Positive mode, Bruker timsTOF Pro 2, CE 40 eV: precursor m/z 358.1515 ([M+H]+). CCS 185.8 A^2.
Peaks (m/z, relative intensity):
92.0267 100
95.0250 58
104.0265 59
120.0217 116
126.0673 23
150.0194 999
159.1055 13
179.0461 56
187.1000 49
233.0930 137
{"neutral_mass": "357.1437", "candidate_formulas": "C17H19N5O4 (+1.5 ppm), C18H15N9 (-2.3 ppm), C18H20FN5S (+5.3 ppm); 65 CHNOPSFCl formulas within 10 ppm", "formula": "C17H19N5O4", "smiles": "CNC(=O)c1ccn(C2CCCN(C(=O)c3ccc([N+](=O)[O-])cc3)C2)n1"}
